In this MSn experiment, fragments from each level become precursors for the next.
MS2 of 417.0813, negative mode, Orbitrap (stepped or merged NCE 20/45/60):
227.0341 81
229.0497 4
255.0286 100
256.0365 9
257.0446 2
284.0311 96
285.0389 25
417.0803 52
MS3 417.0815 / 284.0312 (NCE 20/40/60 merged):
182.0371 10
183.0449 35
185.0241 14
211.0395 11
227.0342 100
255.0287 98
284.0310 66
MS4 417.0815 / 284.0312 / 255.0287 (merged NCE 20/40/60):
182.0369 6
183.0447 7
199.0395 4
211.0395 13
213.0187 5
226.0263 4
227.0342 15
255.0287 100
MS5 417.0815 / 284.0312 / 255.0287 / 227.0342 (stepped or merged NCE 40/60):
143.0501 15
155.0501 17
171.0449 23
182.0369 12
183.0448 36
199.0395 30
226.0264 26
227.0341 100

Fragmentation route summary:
C20H17O10-, minus C5H9O4 gives C15H8O6-, minus CHO gives C14H7O5-, minus CO gives C13H7O4-
Q: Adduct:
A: [M-H]-
Q: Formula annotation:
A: C20H18O10
Q: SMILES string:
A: O=c1c(OC2OCC(O)C(O)C2O)c(-c2ccc(O)cc2)oc2cc(O)cc(O)c12
Q: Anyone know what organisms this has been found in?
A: Rosa gallica, Rosa chinensis
